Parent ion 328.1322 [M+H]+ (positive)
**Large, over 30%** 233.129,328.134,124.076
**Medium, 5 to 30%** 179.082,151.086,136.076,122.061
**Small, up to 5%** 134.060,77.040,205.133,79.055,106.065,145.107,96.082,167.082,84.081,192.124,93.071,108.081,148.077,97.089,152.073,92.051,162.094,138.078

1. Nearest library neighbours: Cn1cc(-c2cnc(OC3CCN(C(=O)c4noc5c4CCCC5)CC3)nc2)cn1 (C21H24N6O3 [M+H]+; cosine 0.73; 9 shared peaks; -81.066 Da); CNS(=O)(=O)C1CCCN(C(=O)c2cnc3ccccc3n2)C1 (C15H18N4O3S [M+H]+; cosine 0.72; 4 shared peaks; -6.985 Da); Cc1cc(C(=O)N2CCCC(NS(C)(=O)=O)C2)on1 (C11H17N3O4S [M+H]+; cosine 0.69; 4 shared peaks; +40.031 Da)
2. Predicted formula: C14H21N3O4S
3. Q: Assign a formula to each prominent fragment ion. 233.129 C13H17N2O2+; 179.082 C9H11N2O2+; 124.076 C7H10NO+
4. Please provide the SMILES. CNS(=O)(=O)C1CCN(C(=O)c2noc3c2CCCC3)CC1
5. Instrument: Bruker timsTOF Pro 2
6. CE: 20/40/60 eV combined
7. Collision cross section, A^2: 172.3
